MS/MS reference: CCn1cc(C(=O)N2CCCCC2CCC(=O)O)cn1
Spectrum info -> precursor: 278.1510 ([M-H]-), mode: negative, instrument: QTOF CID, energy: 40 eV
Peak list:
- above 30% of base peak: 95.0612 [C5H7N2-] 179.1193 [C10H15N2O-] 206.1298 [C11H16N3O-]
- 5-30%: 67.0291 [C3H3N2-] 156.1022 [C8H14NO2-] 191.1186 [C11H15N2O-] 204.1156 [C11H14N3O-] 207.1512 234.1629 [C13H20N3O-]
- below 5%: 93.0462 [C5H5N2-] 149.0818 278.1488 [C14H20N3O3-]
Ion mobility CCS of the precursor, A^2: 176.5
